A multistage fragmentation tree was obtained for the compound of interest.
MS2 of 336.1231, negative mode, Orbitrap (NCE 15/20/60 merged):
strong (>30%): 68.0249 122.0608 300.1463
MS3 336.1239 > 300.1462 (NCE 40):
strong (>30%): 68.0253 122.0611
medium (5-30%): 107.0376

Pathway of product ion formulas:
C15H19ClN5O2- -(ClH)-> C15H18N5O2-
So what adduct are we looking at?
[M+Cl]-
Elemental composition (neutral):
C15H19N5O2
Deduced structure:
COc1cccc(NC(=O)N2CCCC2Cn2cncn2)c1
